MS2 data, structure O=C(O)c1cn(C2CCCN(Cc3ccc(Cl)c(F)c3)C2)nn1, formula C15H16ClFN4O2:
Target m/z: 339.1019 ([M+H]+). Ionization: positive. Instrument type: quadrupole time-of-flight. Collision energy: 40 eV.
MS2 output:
mz,intensity
81.0450,42
95.0600,23
107.0295,22
124.0997,82
143.0063,999
226.0797,58
CCS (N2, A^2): 179.8
